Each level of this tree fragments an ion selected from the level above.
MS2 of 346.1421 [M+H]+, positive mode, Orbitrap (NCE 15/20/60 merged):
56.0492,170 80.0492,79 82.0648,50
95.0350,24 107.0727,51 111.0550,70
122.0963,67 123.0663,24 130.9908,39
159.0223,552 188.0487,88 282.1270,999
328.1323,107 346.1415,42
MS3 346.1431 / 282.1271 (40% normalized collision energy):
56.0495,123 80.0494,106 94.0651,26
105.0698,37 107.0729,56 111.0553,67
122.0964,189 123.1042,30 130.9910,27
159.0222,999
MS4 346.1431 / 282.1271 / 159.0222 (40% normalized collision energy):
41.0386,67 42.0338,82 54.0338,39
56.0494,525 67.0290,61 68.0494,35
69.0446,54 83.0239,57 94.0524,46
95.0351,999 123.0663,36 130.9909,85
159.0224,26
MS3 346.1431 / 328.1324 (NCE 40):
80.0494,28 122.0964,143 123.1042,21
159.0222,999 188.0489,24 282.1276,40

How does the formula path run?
C14H24N3O5S+, minus CH4O3 gives C13H20N3O2S+, minus C8H13N gives C5H7N2O2S+
C14H24N3O5S+, minus H2O gives C14H22N3O4S+
Formula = C14H23N3O5S
Smiles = CCn1cc(S(=O)(=O)N2CCC(O)(C(C)(C)C(=O)O)CC2)cn1
